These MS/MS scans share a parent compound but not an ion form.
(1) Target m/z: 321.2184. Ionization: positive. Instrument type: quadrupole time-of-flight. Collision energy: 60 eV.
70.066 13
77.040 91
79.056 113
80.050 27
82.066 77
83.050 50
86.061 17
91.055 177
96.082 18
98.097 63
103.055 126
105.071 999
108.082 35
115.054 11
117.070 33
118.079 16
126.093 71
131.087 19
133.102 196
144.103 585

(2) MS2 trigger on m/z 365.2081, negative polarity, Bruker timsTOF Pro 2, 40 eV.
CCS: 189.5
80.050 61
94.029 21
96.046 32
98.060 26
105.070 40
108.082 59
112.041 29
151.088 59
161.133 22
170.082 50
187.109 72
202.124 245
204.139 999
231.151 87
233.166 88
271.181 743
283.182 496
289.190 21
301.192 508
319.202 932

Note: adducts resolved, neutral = 320.2111 from 321.2184 as [M+H]+; 320.2099 from 365.2081 as [M+HCOO]-.
Question: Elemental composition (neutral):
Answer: C18H28N2O3
Question: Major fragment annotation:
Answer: from the [M+HCOO]- precursor, 319.202 C18H27N2O3-, 301.192 C18H25N2O2-, 283.182 C18H23N2O-, 271.181 C17H23N2O-, 204.139 C13H18NO-
Question: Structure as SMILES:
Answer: CCc1ccc(C(C)NC(=O)C(C)N2CC(O)CC2CO)cc1
